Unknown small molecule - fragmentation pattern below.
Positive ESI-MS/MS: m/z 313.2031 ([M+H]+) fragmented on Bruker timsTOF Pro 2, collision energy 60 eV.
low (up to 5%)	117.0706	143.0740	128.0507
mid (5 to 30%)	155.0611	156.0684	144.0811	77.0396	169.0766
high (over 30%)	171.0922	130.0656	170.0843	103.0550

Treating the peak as [M+H]+ leaves a neutral of 313.2031 - 1.0073 = 312.1958 Da.
Q: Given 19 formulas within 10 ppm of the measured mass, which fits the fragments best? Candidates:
C18H24N4O +2.6 ppm, 100%
C8H25FN10S -3.3 ppm, 25%
C8H22F2N10O +3.9 ppm, 64%
C10H28N6O3S +4.7 ppm, 53%
C11H21FN10 +7.5 ppm, 63%
Record: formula C18H24N4O; mass accuracy +2.6 ppm; RDBE 9; chosen by fragment support.
Main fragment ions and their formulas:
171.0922 C11H11N2+, loss of C7H14N2O
170.0843 C11H10N2+, loss of C7H15N2O
156.0684 C10H8N2+, loss of C8H17N2O
155.0611 C10H7N2+, loss of C8H18N2O
77.0396 C6H5+, loss of C12H20N4O; phenyl
Substructure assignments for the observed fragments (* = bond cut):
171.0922 *C(c1ccccc1)c1nccn1C
170.0843 *C(c1ccccc1)c1nccn1C
156.0684 *C(c1ccccc1)c1nccn1*
155.0611 *C(c1ccccc1)c1nccn1*
Taken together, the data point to CN(CC1CCC1)C(=O)NC(c1ccccc1)c1nccn1C (C18H24N4O).
